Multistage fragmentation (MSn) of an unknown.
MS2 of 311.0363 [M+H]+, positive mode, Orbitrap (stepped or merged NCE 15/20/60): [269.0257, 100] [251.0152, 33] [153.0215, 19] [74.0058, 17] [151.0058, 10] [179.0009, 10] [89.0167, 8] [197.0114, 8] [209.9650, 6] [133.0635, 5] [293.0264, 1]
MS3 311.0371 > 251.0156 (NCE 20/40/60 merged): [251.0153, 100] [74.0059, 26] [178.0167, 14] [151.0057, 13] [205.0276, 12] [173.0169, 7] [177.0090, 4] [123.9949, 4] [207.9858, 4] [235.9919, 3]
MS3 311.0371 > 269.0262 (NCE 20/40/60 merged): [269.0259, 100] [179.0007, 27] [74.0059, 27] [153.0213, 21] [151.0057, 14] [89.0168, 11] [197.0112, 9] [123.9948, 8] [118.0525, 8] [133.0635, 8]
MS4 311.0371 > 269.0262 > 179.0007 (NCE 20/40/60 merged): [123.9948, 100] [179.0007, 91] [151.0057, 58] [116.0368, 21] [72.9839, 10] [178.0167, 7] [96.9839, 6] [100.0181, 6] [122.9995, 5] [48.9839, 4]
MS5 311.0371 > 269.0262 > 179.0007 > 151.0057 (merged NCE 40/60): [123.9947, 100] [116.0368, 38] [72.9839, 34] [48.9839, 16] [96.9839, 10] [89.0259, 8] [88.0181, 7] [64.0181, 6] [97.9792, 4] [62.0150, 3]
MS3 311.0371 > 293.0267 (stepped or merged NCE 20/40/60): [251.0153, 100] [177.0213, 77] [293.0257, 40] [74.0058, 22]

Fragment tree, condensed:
C12H12ClN4O2S+ -(C2H4O2)-> C10H8ClN4S+
C12H12ClN4O2S+ -(C2H2O)-> C10H10ClN4OS+
C12H12ClN4O2S+ -(H2O)-> C12H10ClN4OS+
FORMULA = C12H11ClN4O2S
SMILES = CSc1nc(=O)c(-c2cc(Cl)ccc2NC(C)=O)n[nH]1
